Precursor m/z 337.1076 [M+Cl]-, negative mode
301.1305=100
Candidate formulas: C7H20ClFN8O2 (+0.1 ppm), C15H18N4O3 (+1.0 ppm), C11H22F3N2O2P (+3.6 ppm), C10H19ClN8O (+3.9 ppm), C13H23N2O4P (-4.5 ppm); 16 CHNOPSFCl formulas within 5 ppm
Molecular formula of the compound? C15H18N4O3
What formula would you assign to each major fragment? 301.1305 C15H17N4O3-
Degree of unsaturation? 9
Q: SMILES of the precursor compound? Cc1cc(C(=O)Nc2nn(C)c3c2CC(C)C(=O)N3)c(C)o1
Instrument: Orbitrap ID-X
Which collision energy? 15% (normalized)
